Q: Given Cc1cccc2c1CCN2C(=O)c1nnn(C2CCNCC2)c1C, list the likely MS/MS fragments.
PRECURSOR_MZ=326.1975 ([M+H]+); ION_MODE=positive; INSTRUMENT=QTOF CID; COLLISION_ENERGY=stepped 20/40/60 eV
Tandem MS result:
strong (>30%): 215.1188 326.1984 84.0813 82.0658 170.0970
medium (5-30%): 146.0973 187.1236 200.0981
